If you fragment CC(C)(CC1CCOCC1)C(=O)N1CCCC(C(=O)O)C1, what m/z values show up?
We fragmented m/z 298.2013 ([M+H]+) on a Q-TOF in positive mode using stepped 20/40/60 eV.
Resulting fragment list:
298.2018 24 C16H28NO4+
151.1121 3 C10H15O+
141.1279 100 C9H17O+
130.0867 14 C6H12NO2+
123.1174 15 C9H15+
112.0762 12 C6H10NO+
97.1015 15 C7H13+
95.0858 5 C7H11+
85.0650 4 C5H9O+
84.0811 8 C5H10N+
81.0701 22 C6H9+
79.0544 4 C6H7+
69.0702 5 C5H9+
67.0545 4 C5H7+
